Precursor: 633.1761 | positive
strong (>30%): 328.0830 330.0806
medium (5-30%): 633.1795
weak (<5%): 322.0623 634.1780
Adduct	[2M+Na]+
Formula	C15H16ClN3O2
Instrument	Bruker timsTOF Pro 2
Collision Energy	20 eV
Ccs	244.2
